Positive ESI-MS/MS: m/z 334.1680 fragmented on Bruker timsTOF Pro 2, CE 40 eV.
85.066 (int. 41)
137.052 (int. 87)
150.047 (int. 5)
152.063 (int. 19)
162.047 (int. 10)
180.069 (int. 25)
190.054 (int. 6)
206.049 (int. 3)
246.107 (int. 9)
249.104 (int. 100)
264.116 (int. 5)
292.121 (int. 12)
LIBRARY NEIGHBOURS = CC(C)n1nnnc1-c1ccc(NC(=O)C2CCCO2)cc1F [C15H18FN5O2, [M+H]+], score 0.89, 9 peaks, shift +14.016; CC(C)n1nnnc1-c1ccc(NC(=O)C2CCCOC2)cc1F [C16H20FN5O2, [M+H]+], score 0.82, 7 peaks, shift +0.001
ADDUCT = [M+H]+
NEUTRAL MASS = 333.1601
FORMULA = C16H20FN5O2
NEUTRAL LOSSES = C3H6 (propene) to 292.121
SMILES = CC1CCC(C(=O)Nc2ccc(-c3nnnn3C(C)C)c(F)c2)O1
